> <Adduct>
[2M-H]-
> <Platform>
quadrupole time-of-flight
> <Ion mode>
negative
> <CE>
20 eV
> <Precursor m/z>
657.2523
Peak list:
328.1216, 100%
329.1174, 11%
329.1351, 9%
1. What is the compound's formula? C16H16FN5O2
2. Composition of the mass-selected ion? C32H31F2N10O4-
3. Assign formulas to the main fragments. 328.1216 C16H15FN5O2-
